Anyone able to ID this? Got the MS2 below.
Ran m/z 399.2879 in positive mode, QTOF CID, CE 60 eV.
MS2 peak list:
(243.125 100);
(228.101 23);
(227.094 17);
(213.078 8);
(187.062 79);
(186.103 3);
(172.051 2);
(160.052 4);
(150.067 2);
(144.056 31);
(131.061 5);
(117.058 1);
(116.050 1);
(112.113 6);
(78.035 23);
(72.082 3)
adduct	[M+H]+
neutral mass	398.2794
formula	C22H34N6O
rdbe	9
groups	tertiary amine; urea; pyridine; pyrazole
smiles	O=C(Nc1cc(C(C)(C)C)nn1-c1ccccn1)N(CCN(C)C)C1CCCC1
